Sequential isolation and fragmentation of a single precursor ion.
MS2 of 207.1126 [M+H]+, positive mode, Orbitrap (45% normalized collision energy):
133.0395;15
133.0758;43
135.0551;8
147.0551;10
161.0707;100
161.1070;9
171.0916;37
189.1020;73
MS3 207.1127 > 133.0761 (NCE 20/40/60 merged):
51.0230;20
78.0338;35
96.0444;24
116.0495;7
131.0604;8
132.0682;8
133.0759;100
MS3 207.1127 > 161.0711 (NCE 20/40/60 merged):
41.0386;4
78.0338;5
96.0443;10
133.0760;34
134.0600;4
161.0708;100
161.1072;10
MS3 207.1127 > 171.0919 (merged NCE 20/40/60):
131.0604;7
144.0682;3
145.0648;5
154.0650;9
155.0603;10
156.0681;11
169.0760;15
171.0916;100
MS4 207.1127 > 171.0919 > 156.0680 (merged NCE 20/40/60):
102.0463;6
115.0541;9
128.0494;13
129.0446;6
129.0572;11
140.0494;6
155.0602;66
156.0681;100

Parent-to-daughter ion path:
C11H15N2O2+ -(C3H6O2)-> C8H9N2+
C11H15N2O2+ -(C2H6O)-> C9H9N2O+
C11H15N2O2+ -(H4O2)-> C11H11N2+ -(CH3)-> C10H8N2+
1. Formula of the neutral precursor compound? C11H14N2O2
2. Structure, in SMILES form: O=C(O)c1cccnc1N1CCCCC1
3. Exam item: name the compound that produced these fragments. 2-Piperidinonicotinic acid
